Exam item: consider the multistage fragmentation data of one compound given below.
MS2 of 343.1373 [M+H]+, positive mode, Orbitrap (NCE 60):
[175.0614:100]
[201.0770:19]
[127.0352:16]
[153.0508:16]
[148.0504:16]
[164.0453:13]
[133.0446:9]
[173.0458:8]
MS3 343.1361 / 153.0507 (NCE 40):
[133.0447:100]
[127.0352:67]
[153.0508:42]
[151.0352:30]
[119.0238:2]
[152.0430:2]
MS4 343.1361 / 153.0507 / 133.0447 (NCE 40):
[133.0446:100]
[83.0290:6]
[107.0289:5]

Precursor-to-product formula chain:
C18H17F2N4O+, minus C9H10N4O gives C9H7F2+, minus FH gives C9H6F+
FORMULA: C18H16F2N4O
SMILES: O=c1[nH]cnc2c(N3CCC(c4ccc(F)c(F)c4)CC3)nccc12
